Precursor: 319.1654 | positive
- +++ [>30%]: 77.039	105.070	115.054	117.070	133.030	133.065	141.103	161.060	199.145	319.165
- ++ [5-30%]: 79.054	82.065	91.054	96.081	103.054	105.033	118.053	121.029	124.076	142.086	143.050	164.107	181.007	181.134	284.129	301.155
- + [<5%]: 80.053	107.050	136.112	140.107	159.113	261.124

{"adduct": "[M+H]+", "candidate_formulas": "C9H24ClFN6O3 (-0.4 ppm), C17H22N2O4 (+0.5 ppm), C10H22N8O2S (-1.6 ppm), C12H23ClN6O2 (+3.2 ppm), C18H23FN2S (+4.8 ppm); 34 CHNOPSFCl formulas within 10 ppm", "formula": "C17H22N2O4", "diagnostic_ions": "105.033 = benzoyl; 77.039 = phenyl", "rdbe": "8", "smiles": "NC(=O)CC1(O)CCCN(C(=O)c2ccccc2OC2CC2)C1", "instrument": "Bruker timsTOF Pro 2", "collision_energy": "stepped 20/40/60 eV", "ccs": "170.7"}
